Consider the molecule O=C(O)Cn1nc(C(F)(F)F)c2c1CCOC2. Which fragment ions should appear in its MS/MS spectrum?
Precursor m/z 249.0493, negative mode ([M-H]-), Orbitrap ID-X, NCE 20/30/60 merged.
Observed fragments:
175.0483/100% = C7H6F3N2-
68.9953/84% = CF3-
155.0421/67% = C7H5F2N2-
205.0589/36% = C8H8F3N2O-
173.0327/19% = C7H4F3N2-
249.0487/15% = C9H8F3N2O3-
105.0455/9% = C6H5N2-
135.0361/9%
161.0328/8% = C6H4F3N2-
219.0380/7% = C8H6F3N2O2-
163.0484/4% = C6H6F3N2-
193.0588/4% = C7H8F3N2O-
115.0299/4% = C7H3N2-
108.0252/4%
88.0189/3%
107.0300/3%
